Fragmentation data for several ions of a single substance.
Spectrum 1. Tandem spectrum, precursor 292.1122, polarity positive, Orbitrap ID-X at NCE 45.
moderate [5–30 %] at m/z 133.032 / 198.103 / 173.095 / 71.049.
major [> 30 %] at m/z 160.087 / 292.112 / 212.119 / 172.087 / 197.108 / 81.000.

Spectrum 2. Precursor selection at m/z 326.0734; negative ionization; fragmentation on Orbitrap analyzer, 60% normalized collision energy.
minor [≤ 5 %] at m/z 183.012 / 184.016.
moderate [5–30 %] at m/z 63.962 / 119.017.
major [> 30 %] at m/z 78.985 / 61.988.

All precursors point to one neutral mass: 291.1049 from 292.1122 as [M+H]+; 291.1040 from 326.0734 as [M+Cl]-.
Assigned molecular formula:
C14H17N3O2S
Fragment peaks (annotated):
from the [M+H]+ precursor, 212.119 C13H14N3+; 197.108 C13H13N2+; 172.087 C10H10N3+; 160.087 C9H10N3+; 81.000 CH5O2S+
Molecular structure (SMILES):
Cc1ccc2ncnc(NCC3(S(C)(=O)=O)CC3)c2c1
